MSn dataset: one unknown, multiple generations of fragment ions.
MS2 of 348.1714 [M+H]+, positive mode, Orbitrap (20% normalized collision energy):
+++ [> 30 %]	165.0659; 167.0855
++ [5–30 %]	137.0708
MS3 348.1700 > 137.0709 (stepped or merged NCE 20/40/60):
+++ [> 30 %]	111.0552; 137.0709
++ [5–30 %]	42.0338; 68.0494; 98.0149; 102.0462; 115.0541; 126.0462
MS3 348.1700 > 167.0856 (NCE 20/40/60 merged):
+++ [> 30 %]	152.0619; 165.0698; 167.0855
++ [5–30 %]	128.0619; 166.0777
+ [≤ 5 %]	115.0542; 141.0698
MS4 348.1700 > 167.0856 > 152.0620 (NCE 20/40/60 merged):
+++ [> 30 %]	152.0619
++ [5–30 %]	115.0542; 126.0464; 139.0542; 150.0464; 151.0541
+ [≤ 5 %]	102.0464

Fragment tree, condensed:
C21H22N3O2+ -(C14H13NO)-> C7H9N2O+
C21H22N3O2+ -(C8H11N3O2)-> C13H11+ -(CH3)-> C12H8+
- Molecular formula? C21H21N3O2
- Give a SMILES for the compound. Cc1ccc(=O)n(C(C)C(=O)NC(c2ccccc2)c2ccccc2)n1
